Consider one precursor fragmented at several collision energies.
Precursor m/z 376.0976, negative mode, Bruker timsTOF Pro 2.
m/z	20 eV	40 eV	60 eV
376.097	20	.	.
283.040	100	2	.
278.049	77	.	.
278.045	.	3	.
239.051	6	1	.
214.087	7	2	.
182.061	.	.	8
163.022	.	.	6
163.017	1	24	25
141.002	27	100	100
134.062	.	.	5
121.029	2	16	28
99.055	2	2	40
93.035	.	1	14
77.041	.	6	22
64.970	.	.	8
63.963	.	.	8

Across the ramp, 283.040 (C11H11N2O5S-) is the base peak at the low end and 141.002 (C6H5O2S-) at the high end.
{"adduct": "[M-H]-", "fragments": "283.040 C11H11N2O5S-; 278.049 C13H12NO4S-; 163.017 C4H7N2O3S-; 141.002 C6H5O2S-; 121.029 C7H5O2-; 99.055 C4H7N2O-; 93.035 C6H5O-; 77.041 C6H5-", "formula": "C17H19N3O5S", "smiles": "C#CC1COCCN1C(=O)c1cccc(S(=O)(=O)N2CCNC(=O)C2)c1"}
